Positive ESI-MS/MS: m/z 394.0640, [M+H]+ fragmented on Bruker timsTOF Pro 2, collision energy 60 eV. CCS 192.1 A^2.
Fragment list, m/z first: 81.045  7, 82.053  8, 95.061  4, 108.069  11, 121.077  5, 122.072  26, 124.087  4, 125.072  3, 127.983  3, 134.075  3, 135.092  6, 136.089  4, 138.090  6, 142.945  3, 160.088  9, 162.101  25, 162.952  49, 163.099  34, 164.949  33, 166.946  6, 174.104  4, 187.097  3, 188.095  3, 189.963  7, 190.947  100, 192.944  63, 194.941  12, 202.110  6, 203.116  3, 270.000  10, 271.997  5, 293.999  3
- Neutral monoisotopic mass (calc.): 393.0559
- Ion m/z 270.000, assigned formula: C11H7Cl2FN3+
- Product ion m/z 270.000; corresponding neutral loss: C6H8N2O
- Empirical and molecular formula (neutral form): C17H14Cl2FN5O
- Ring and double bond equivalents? 12
- Can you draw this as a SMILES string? Cc1cc(-n2nc(C)cc2NC(=O)c2cc(F)c(Cl)cc2Cl)nc(C)n1
